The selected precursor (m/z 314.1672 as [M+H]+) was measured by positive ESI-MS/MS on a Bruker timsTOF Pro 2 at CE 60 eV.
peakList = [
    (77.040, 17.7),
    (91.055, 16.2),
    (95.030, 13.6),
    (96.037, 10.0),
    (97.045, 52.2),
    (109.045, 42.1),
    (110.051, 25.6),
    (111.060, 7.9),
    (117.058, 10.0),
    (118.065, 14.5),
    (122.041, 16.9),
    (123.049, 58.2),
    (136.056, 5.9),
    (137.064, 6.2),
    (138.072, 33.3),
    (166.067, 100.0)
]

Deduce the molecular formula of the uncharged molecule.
C18H20FN3O
Compound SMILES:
CN(C)c1ccc(C(=O)N(Cc2ccccn2)C2CC2)c(F)c1
Putative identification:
N-cyclopropyl-4-(dimethylamino)-2-fluoro-N-[(pyridin-2-yl)methyl]benzamide
